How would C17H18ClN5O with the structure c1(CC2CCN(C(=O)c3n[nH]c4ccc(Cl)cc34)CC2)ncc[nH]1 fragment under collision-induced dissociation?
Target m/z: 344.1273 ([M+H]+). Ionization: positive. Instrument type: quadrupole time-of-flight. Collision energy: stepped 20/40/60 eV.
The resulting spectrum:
High, above 30% of base peak: 149.108 166.135 [C9H16N3+] 179.002 [C8H4ClN2O+] 344.128 [C17H19ClN5O+]. Mid, 5-30%: 123.996. Low, below 5%: 81.046 [C4H5N2+] 82.054 [C4H6N2+] 151.007 [C7H4ClN2+].
CCS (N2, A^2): 181.2
